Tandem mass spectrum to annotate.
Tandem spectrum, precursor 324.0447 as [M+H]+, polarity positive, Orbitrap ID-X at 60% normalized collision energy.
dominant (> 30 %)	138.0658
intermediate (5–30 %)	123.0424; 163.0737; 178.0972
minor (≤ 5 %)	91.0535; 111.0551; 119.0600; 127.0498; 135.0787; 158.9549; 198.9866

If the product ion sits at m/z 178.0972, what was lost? C3H3BrN2. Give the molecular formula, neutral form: C12H14BrN5O. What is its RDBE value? 8. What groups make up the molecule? methoxy; aniline nitrogen; pyrazole; pyrimidine; aryl bromide. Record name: 2-{3-[(4-bromo-1H-pyrazol-1-yl)methyl]azetidin-1-yl}-5-methoxypyrimidine. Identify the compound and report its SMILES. COc1cnc(N2CC(Cn3cc(Br)cn3)C2)nc1.
